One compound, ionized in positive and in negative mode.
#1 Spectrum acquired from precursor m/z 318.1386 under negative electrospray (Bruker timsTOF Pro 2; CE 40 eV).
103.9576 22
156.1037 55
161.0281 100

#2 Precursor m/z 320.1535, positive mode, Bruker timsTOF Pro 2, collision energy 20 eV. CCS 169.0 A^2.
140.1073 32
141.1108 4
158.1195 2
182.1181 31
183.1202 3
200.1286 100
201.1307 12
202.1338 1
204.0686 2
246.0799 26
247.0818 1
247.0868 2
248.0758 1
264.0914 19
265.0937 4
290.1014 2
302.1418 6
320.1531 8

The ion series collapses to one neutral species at 319.1459 from 318.1386 as [M-H]-, 319.1462 from 320.1535 as [M+H]+.
1. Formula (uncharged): C14H25NO5S
2. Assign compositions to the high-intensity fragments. from the [M-H]- precursor, 161.0281 C6H9O3S-, 156.1037 C8H14NO2-, 103.9576 C2O3S-
3. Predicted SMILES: CC(C)(C)S(=O)(=O)CC(=O)N1CCCC(CCC(=O)O)C1
4. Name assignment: 3-{1-[2-(2-methylpropane-2-sulfonyl)acetyl]piperidin-3-yl}propanoic acid
